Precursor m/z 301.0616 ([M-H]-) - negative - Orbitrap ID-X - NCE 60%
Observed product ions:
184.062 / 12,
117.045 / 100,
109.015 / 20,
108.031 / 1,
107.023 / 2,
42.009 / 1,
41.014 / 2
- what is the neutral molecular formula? C11H10N8OS
- 2D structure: O=C(CSc1nnnn1-c1ccccc1)Nc1ncn[nH]1
